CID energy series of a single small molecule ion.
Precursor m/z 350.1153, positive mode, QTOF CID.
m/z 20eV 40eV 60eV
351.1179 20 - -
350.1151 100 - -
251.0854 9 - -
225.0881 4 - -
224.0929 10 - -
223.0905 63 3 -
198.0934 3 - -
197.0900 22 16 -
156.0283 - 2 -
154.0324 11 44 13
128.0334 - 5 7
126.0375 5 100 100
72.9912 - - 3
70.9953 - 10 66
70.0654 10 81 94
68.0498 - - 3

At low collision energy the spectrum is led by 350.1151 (C14H19F3N3O2S+); at high energy, 126.0375 (C6H8NS+) takes over.
1. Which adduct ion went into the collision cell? [M+H]+
2. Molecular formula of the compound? C14H18F3N3O2S
3. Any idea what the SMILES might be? CCc1nc(CC(=O)N2CCCC2C(=O)NCC(F)(F)F)cs1
